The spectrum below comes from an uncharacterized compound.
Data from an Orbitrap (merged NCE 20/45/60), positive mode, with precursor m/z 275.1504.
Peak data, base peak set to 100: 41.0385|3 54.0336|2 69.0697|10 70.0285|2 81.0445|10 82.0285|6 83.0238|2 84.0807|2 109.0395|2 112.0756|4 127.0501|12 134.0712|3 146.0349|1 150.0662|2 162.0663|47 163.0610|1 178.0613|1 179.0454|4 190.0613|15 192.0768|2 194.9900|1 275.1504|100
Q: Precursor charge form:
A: [M+H]+
Q: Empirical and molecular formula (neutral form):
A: C14H18N4O2
Q: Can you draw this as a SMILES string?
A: COc1ccc2nc(C)c(C(=O)N3CCCCC3)n2n1
